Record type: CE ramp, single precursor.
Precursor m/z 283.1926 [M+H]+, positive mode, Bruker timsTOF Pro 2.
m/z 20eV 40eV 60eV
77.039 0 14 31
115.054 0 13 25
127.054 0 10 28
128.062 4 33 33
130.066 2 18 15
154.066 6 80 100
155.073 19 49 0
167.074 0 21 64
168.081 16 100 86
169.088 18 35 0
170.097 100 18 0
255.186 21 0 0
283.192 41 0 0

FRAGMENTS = 77.039 C6H5+
FORMULA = C17H22N4
SMILES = C1CCN(Cc2nnn(-c3ccccc3)c2C2CC2)C1C
